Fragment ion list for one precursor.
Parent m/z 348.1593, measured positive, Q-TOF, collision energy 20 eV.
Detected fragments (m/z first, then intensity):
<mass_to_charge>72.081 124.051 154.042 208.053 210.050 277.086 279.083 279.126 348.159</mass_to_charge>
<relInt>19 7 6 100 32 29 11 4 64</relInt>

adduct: [M+H]+
formula: C17H22ClN5O
groups: amide, tertiary amine, benzene ring, pyrrolidine, aryl chloride
smiles: n1cnn(CCC(=O)NCC(c2ccccc2Cl)N2CCCC2)c1
